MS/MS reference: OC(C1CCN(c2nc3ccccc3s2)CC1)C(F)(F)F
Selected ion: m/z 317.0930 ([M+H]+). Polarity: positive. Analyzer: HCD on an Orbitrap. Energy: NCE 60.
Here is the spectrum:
> m/z 136.0214 intensiteit 53 "C7H6NS+"
> m/z 149.0292 intensiteit 18
> m/z 150.0244 intensiteit 18 "C7H6N2S+"
> m/z 151.0322 intensiteit 71 "C7H7N2S+"
> m/z 162.0369 intensiteit 18 "C9H8NS+"
> m/z 163.0322 intensiteit 100 "C8H7N2S+"
> m/z 203.0634 intensiteit 18 "C11H11N2S+"
> m/z 317.0925 intensiteit 27 "C14H16F3N2OS+"
